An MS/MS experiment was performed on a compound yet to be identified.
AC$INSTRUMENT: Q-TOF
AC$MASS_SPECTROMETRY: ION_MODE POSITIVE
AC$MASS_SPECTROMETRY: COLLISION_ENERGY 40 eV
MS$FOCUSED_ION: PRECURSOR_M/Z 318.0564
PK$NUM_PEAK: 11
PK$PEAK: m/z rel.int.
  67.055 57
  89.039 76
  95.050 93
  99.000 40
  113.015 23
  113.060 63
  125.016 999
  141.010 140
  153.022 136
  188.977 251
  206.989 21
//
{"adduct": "[M+H]+", "formula": "C13H16ClNO4S", "smiles": "C=C(C)CC(NS(=O)(=O)c1ccc(C)cc1Cl)C(=O)O"}
